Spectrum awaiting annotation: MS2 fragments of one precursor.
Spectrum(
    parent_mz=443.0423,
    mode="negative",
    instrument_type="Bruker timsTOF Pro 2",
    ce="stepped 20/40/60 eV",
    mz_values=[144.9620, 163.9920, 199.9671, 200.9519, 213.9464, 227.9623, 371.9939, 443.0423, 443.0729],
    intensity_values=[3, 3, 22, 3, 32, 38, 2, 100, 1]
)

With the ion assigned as [M-H]-, the free molecule has mass 443.0423 + 1.0073 = 444.0496.
Neutral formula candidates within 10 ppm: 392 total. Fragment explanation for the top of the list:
C13H15ClF2N4O9 0.0 ppm, 100%
C13H15Cl2N10O2P +0.4 ppm, 100%
C12H15F3N6O5S2 -0.4 ppm, 100%
C12H15F2N4O10P +0.4 ppm, 100%
C19H14Cl2N6O3 -2.0 ppm, 100%
Tied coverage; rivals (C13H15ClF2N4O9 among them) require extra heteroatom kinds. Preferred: C19H14Cl2N6O3, -2.0 ppm, RDBE 15.
Main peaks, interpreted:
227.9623 C9H4Cl2NO2-, loss of C10H9N5O
213.9464 C8H2Cl2NO2-, loss of C11H11N5O
199.9671 C8H4Cl2NO-, loss of C11H9N5O2
144.9620 C6H3Cl2-, loss of C13H10N6O3
Substructures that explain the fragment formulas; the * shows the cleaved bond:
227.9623 *CN1C(=O)c2cc(Cl)c(Cl)cc2C1=O
213.9464 *N1C(=O)c2cc(Cl)c(Cl)cc2C1=O
144.9620 *c1cc(Cl)c(Cl)cc1*
Annotation: CCn1nnnc1-c1cccc(NC(=O)CN2C(=O)c3cc(Cl)c(Cl)cc3C2=O)c1, C19H14Cl2N6O3
